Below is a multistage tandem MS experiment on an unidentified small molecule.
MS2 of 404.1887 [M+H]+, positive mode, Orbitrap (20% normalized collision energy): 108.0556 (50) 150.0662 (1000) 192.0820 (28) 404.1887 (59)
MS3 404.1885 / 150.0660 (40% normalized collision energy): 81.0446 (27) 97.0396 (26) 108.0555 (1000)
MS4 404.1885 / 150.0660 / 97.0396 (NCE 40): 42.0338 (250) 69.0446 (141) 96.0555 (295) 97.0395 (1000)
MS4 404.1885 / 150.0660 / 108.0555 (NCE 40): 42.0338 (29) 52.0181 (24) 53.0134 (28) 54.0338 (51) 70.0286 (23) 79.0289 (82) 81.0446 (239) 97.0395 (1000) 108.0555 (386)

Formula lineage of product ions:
C23H23FN5O+, minus C16H15FN2 gives C7H8N3O+, minus C3H3N gives C4H5N2O+
C23H23FN5O+, minus C16H15FN2 gives C7H8N3O+, minus C2H2O gives C5H6N3+
Molecular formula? C23H22FN5O
Any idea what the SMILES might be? c1[nH]c2ccccc2c1C(CNC(=O)CCNc1ncccn1)c1ccc(F)cc1
What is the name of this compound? N-(2-(4-fluorophenyl)-2-(1H-indol-3-yl)ethyl)-3-(2-pyrimidinylamino)propanamide
